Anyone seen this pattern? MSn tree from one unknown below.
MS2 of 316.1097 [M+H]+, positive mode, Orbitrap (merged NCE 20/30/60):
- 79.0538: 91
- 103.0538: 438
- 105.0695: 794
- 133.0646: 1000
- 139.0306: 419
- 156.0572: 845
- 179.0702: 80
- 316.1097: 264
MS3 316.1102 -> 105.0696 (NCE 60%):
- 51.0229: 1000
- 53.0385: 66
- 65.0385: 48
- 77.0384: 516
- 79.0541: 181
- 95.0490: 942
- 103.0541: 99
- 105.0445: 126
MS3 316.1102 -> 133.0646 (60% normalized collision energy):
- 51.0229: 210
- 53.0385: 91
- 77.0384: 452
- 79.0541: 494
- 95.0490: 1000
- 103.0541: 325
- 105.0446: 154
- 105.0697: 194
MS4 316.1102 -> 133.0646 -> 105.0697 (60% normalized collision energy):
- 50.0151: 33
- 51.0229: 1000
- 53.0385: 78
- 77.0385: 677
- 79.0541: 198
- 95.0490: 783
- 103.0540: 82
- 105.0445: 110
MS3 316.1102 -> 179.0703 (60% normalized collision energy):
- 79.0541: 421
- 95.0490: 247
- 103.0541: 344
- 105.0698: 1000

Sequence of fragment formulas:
C18H19ClNO2+ -(C10H10ClNO2)-> C8H9+
C18H19ClNO2+ -(C9H10ClNO)-> C9H9O+ -(CO)-> C8H9+
Q: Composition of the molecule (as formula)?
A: C18H18ClNO2
Q: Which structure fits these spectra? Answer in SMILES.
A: O=C(NCCc1cccc(Cl)c1)C1COc2ccccc2C1
